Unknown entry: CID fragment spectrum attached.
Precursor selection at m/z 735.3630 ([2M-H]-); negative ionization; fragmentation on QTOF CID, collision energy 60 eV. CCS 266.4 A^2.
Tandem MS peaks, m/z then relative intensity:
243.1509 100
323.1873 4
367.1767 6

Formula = C20H24N4O3
Smiles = O=C(O)Cn1ccc(NC(=O)C2CN(Cc3ccccc3)CC23CCC3)n1
Name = 2-(3-{6-benzyl-6-azaspiro[3.4]octane-8-amido}-1H-pyrazol-1-yl)acetic acid
